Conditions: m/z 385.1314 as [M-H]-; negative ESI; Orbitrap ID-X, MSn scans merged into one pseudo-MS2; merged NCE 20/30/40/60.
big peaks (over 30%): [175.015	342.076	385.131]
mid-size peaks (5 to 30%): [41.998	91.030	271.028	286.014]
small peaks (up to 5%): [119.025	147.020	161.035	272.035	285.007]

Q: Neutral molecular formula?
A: C21H23ClN2O3
Q: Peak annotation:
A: 342.076 C18H15ClN2O3-, 286.014 C14H7ClN2O3-, 41.998 CNO-
Q: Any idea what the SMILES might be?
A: CCCN1C(=O)C(C)(C)COc2ccc(NC(=O)c3ccc(Cl)cc3)cc21
